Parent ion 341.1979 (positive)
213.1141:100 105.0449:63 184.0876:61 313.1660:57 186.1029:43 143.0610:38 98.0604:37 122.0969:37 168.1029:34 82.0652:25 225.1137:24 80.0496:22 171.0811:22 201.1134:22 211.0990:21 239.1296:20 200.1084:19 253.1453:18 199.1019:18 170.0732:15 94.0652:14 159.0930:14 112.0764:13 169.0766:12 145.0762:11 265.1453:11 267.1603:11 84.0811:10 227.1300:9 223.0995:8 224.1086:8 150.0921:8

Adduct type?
[M+H]+
Theoretical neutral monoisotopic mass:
340.1899
Suggest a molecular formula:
C19H24N4O2
Key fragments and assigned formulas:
313.1660 C17H21N4O2+; 213.1141 C12H13N4+; 186.1029 C11H12N3+; 184.0876 C11H10N3+; 105.0449 C6H5N2+
Substructures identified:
ester; pyridine; piperidine; pyrimidine
Structure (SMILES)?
CCOC(=O)C1CCN(c2nc(-c3cccnc3)nc(C)c2C)CC1
Instrument:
Bruker timsTOF Pro 2
CE:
60 eV
CCS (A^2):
187.3
